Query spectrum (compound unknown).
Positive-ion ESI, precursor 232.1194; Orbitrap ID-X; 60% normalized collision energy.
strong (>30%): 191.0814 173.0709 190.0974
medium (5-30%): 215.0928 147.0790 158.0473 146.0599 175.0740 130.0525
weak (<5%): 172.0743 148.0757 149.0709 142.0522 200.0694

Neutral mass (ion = [M+H]+): 232.1194 - 1.0073 = 231.1121 Da.
Note: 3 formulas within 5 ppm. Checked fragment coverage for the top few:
C11H13N5O +0.5 ppm, 72%
C11H21NS2 +2.5 ppm, 8%
C8H14FN5O2 -4.5 ppm, 69%
C8H14FN5O2 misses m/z 172.0743; C11H13N5O gets it as C9H8N4+.
Consensus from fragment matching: C11H13N5O (+0.5 ppm error, RDBE 8).
Candidate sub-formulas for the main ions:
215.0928 C11H11N4O+, loss of ammonia (H3N)
173.0709 C10H9N2O+, loss of CH5N3
172.0743 C9H8N4+, loss of C2H6NO
158.0473 C9H6N2O+, loss of C2H8N3
130.0525 C8H6N2+, loss of C3H8N3O
The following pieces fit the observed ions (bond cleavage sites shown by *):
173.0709 *c1nc(C)c2ccc(OC)cc2n1
So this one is MPO-IN-28, C11H13N5O, with SMILES COc1ccc2c(C)nc(N=C(N)N)nc2c1.
